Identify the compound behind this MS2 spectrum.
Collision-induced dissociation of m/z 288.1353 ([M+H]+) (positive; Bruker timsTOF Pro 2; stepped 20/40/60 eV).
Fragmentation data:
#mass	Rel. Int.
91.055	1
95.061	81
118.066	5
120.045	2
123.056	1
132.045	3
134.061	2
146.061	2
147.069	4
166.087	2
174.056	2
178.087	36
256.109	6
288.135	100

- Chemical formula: C15H17N3O3
- Structural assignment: COC(=O)c1ccc(N(C)C(=O)Cn2cc(C)cn2)cc1
- Compound: methyl 4-[N-methyl-2-(4-methyl-1H-pyrazol-1-yl)acetamido]benzoate
